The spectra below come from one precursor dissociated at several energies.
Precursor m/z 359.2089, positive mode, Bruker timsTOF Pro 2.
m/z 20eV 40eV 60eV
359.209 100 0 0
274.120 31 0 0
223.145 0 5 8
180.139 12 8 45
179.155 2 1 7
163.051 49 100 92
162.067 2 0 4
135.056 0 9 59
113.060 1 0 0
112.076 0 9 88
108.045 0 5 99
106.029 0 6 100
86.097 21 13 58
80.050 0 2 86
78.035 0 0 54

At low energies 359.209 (C19H27N4O3+) dominates the spectrum; 106.029 (C6H4NO+) does so at high energies.
Question: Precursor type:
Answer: [M+H]+
Question: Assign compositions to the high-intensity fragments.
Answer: 274.120 C14H16N3O3+, 180.139 C11H18NO+, 163.051 C8H7N2O2+, 135.056 C7H7N2O+, 112.076 C6H10NO+, 108.045 C6H6NO+, 106.029 C6H4NO+, 86.097 C5H12N+
Question: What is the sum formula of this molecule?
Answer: C19H26N4O3
Question: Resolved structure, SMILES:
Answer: CNC(=O)c1ccc(C(=O)NC2CCC(C(=O)N3CCCCC3)C2)cn1
